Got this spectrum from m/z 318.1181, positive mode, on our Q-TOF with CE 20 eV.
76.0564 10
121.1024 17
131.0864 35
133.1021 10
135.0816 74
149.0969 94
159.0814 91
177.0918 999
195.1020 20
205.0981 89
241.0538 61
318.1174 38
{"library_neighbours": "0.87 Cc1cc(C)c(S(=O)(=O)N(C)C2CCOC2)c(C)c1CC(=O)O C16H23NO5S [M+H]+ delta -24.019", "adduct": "[M+H]+", "neutral_mass": "317.1097", "candidate_formulas": "C14H20FNO4S (+3.5 ppm), C14H21ClFN3S (-6.5 ppm), C18H12FN5 (+9.9 ppm); 46 CHNOPSFCl formulas within 10 ppm", "formula": "C14H20FNO4S", "fragments": "241.0538 C11H13O4S+", "smiles": "Cc1cc(C)c(S(=O)(=O)N(C)CCF)c(C)c1CC(=O)O", "name": "2-{3-[(2-fluoroethyl)(methyl)sulfamoyl]-2,4,6-trimethylphenyl}acetic acid"}
